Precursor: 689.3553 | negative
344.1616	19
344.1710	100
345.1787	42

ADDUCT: [2M-H]-
FORMULA: C17H23N5O3
FRAGMENTS: 344.1710 C17H22N5O3-
INSTRUMENT: Bruker timsTOF Pro 2
COLLISION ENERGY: 20/40/60 eV combined
CCS: 274.8
